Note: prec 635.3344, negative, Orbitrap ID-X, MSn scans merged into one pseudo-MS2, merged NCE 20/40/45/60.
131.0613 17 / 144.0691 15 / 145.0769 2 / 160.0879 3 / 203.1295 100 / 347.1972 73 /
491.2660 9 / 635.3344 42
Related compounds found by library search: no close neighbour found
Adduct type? [M-H]-
Possible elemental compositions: C37H47ClF2N4O (+1.6 ppm), C28H52N4O10S (+2.0 ppm), C38H40N10 (-3.2 ppm); 235 CHNOPSFCl formulas within 5 ppm
Based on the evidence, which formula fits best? C38H40N10
What's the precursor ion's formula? C38H39N10-
Detected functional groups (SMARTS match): tertiary amine, benzene ring, imidazole
SMILES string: c1(CN(CCN(Cc2nc3ccc(C)cc3[nH]2)Cc2nc3ccc(C)cc3[nH]2)Cc2nc3ccc(C)cc3[nH]2)nc2ccc(C)cc2[nH]1
